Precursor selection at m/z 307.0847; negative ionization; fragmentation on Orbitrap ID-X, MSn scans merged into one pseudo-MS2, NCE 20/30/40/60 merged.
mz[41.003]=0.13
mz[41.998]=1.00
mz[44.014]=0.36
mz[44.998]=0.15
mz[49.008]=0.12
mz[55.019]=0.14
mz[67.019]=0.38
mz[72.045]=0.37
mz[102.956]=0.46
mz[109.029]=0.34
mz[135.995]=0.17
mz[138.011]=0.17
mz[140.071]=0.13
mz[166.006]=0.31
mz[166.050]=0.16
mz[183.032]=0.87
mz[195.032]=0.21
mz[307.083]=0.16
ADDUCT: [M-H]-
FORMULA: C15H17ClN2O3
PRECURSOR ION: C15H16ClN2O3-
SMILES: c1coc(C(O)CCNC(=O)NCc2ccc(Cl)cc2)c1
